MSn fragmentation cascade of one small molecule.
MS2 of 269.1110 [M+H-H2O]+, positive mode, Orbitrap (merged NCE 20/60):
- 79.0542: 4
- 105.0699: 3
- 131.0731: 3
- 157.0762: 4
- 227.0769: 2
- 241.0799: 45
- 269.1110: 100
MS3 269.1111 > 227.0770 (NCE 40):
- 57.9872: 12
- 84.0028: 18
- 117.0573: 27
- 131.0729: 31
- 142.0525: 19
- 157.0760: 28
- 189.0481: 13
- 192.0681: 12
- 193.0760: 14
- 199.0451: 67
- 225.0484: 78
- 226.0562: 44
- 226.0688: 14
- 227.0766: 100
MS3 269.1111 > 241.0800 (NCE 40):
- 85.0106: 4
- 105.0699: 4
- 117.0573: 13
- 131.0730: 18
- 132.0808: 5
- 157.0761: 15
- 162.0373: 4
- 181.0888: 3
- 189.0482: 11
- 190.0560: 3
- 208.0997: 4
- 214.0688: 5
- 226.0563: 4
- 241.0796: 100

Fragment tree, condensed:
C16H17N2S+ -(C2H4N)-> C14H13NS+
C16H17N2S+ -(C2H4)-> C14H13N2S+
{"formula": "C16H18N2OS", "smiles": "Cc1ccc(C(=O)Cn2c3c(sc2=N)CCCC3)cc1", "name": "pifithrin"}
